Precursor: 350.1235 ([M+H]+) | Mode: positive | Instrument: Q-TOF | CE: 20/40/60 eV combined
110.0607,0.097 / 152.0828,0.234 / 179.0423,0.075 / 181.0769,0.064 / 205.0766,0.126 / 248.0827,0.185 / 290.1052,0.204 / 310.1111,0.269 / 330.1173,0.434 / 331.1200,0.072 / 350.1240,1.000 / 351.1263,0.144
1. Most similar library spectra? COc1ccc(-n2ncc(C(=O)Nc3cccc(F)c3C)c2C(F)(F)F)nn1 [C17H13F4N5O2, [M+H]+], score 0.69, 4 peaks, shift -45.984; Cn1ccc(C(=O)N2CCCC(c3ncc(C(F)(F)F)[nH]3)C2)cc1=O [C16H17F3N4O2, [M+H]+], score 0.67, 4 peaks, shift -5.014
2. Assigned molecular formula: C16H14F3N5O
3. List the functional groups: aniline nitrogen, nitrile, benzene ring, pyrrolidine, pyrimidine, trifluoromethyl
4. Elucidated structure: N#Cc1ccc(C(F)(F)F)c(N2CCC(c3cc(O)nc(N)n3)C2)c1
5. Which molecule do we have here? 3-[3-(2-amino-6-hydroxypyrimidin-4-yl)pyrrolidin-1-yl]-4-(trifluoromethyl)benzonitrile
